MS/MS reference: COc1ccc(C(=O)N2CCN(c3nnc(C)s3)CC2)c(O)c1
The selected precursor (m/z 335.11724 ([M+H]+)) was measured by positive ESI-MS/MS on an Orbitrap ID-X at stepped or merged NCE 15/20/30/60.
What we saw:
70.06480 8
95.04876 12
99.00081 2
142.04303 20
151.03879 51
168.05875 3
185.08548 100
335.11697 14
